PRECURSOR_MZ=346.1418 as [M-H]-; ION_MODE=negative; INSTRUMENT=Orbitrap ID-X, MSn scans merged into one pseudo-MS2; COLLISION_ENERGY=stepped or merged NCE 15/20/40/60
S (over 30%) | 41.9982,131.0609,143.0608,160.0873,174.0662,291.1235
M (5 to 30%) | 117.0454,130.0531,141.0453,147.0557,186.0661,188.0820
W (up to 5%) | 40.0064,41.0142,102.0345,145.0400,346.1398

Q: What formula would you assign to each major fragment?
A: 160.0873 C9H10N3-, 143.0608 C9H7N2-, 131.0609 C8H7N2-, 117.0454 C7H5N2-, 41.9982 CNO-
Q: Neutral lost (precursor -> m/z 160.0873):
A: C9H6N4O
Q: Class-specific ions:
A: 41.9982 = cyanate
Q: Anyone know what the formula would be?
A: C18H17N7O
Q: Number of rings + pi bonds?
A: 14
Q: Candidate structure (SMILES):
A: O=C(NCCc1nc2ccccc2[nH]1)C(c1ccccc1)n1cnnn1
